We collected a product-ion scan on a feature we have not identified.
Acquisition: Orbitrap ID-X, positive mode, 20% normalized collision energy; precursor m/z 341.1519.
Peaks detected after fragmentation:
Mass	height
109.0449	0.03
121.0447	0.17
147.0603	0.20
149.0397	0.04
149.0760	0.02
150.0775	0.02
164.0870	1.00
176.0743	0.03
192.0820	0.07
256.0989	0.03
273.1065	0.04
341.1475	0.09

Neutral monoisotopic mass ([M+H]+): 341.1519 - 1.0073 = 340.1446 Da
Of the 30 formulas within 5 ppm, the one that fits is C17H17FN6O (-0.5 ppm, RDBE 12).
Can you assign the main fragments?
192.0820 C11H11FNO+, loss of C6H7N5
164.0870 C10H11FN+, loss of C7H7N5O
149.0397 C9H6FO+, loss of C8H12N6
121.0447 C8H6F+, loss of C9H12N6O
109.0449 C7H6F+, loss of C10H12N6O; fluorobenzyl
Best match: Cn1cc(-c2cn(C(C(=O)NC3CC3)c3ccc(F)cc3)nn2)cn1 [C17H17FN6O]
